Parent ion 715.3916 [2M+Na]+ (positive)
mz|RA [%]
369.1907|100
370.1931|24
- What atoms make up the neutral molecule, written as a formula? C18H26N4O3
- What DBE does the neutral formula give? 8
- Instrument: Bruker timsTOF Pro 2
- Which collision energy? 20/40/60 eV combined
- CCS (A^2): 278.3
